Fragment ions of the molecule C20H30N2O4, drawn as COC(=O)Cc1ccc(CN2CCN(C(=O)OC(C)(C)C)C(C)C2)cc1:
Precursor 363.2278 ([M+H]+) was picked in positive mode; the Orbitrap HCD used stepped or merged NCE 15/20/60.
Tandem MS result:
Abundant, > 30 % at m/z 121.0646 [C8H9O+] / 163.0755 [C10H11O2+] / 263.1752 [C15H23N2O2+] / 307.1653 [C16H23N2O4+].
Less abundant, 5–30 % at m/z 57.0697 [C4H9+] / 91.0540 [C7H7+] / 104.0619 [C8H8+] / 117.0698 [C9H9+] / 131.0491 [C9H7O+] / 363.2279 [C20H31N2O4+].
Low abundance, ≤ 5 % at m/z 99.0915 [C5H11N2+] / 103.0540 [C8H7+] / 119.0855 [C9H11+].
